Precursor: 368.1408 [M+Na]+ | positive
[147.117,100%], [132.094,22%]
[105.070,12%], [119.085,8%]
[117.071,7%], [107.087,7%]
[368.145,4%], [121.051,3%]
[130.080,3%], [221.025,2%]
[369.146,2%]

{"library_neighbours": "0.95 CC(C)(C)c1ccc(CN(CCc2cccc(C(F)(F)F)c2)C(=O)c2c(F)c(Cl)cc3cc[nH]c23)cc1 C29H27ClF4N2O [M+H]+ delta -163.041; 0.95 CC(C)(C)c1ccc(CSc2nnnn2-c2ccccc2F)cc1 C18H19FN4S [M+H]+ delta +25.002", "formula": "C18H23N3O2S", "groups": "lactam; thioether; benzene ring", "smiles": "CC(C)(C)c1ccc(CSc2nnc(CN3CCCC3=O)o2)cc1", "instrument": "Bruker timsTOF Pro 2", "collision_energy": "40 eV", "ccs": "262.2"}
